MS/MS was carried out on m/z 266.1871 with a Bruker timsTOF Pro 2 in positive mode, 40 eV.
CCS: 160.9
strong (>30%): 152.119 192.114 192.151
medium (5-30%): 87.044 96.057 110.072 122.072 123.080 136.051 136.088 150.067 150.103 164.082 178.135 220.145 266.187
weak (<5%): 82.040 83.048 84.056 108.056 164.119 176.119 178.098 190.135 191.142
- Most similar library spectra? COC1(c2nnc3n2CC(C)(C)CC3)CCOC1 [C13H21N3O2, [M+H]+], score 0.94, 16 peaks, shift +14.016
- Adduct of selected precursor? [M+H]+
- Monoisotopic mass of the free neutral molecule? 265.1790
- Identify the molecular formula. C14H23N3O2
- Assigned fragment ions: 220.145 C12H18N3O+; 192.151 C11H18N3+; 192.114 C10H14N3O+; 178.135 C10H16N3+; 152.119 C8H14N3+
- Number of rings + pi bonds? 5
- Tentative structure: CCOC1(c2nnc3n2CC(C)(C)CC3)CCOC1
